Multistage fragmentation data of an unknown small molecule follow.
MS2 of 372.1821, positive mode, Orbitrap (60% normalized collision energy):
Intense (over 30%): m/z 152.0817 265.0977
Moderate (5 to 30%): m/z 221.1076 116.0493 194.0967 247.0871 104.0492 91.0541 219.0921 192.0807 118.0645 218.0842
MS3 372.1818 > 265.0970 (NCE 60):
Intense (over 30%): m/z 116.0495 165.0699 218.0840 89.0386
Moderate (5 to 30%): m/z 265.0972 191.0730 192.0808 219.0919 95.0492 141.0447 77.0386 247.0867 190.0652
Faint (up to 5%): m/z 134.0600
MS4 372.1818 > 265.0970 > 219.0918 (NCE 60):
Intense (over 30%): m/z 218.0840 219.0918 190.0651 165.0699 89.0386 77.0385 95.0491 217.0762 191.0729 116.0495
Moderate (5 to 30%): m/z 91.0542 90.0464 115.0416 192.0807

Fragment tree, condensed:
C22H22N5O+ -(C8H11)-> C14H11N5O+
Question: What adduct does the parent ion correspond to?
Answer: [M+H]+
Question: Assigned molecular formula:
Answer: C22H21N5O
Question: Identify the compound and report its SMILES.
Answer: CCc1ncn(C)c1NC(=O)c1cc(-c2ccccc2)n(-c2ccccc2)n1
